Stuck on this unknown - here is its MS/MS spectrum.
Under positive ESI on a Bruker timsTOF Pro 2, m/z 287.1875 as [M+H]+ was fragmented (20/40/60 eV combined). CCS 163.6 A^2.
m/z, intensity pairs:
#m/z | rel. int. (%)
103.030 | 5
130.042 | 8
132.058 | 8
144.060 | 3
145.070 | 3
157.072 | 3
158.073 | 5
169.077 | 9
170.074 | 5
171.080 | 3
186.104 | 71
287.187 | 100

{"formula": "C16H22N4O", "smiles": "CC1CN(C2CCN(c3cnccc3C#N)CC2)CCO1"}
